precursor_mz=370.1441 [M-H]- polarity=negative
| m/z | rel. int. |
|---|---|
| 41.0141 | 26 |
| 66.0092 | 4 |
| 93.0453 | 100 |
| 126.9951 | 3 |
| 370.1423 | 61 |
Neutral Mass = 371.1513
Formula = C19H22ClN5O
Precursor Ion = C19H21ClN5O-
Class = Phenol ethers
Name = 1-[6-(4-chlorophenoxy)hexyl]-2-cyano-3-pyridin-4-ylguanidine
Smiles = N#CNC(=NCCCCCCOc1ccc(Cl)cc1)Nc1ccncc1
Instrument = Orbitrap ID-X
Collision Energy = NCE 20/30/60 merged
